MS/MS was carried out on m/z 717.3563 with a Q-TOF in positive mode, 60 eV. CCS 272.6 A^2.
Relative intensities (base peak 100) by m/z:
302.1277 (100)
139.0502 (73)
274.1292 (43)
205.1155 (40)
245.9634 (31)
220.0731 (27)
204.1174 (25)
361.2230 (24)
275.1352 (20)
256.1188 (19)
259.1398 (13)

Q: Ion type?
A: [2M+H]+
Q: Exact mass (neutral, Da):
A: 358.1753
Q: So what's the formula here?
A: C17H22N6O3
Q: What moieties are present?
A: amide; lactam; methoxy; pyrazole
Q: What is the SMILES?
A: COc1cc(C(=O)NC2CC(=O)N(C3CC3)C2c2ccnn2C)nn1C
